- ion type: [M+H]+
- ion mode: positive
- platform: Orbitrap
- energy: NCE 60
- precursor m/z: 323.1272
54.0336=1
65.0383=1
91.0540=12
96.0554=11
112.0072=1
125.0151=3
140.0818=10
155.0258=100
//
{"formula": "C15H19ClN4O2", "smiles": "COc1ccc(CNCc2nnc3n2CCOCC3)c(Cl)c1"}
